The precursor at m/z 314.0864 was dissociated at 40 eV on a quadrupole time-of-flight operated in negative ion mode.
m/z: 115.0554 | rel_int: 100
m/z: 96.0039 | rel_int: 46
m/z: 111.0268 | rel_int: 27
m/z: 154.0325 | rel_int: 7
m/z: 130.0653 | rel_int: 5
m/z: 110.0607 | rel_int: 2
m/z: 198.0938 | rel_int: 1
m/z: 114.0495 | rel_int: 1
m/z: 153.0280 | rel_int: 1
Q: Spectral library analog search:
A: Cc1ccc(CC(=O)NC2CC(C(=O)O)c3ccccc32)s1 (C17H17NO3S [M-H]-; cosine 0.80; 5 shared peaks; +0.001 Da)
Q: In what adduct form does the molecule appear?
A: [M-H]-
Q: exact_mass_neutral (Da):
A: 315.0929
Q: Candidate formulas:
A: C12H12F3N5O2 (-2.0 ppm), C11H16F3NO6 (+2.2 ppm), C17H17NO3S (+2.4 ppm), C8H18ClN5O6 (-2.8 ppm), C9H21N3O5S2 (+4.5 ppm); 50 CHNOPSFCl formulas within 10 ppm
Q: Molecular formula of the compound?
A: C17H17NO3S
Q: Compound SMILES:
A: CC(C(=O)NC1CC(C(=O)O)c2ccccc21)c1cccs1
